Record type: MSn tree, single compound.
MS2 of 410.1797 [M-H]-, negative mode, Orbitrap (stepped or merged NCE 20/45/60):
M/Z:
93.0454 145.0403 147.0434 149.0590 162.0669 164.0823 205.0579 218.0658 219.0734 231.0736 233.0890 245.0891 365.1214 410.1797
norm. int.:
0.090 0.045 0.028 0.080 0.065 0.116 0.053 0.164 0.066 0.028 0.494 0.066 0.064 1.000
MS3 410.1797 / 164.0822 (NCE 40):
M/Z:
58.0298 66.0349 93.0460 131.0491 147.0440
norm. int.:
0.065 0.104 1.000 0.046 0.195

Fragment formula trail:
C22H22F2N5O-, minus C14H12F2N2 gives C8H10N3O-
1. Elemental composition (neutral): C22H23F2N5O
2. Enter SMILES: CN(C)C(=O)c1cccnc1N1CCC(c2ncc(-c3ccc(F)c(F)c3)[nH]2)CC1
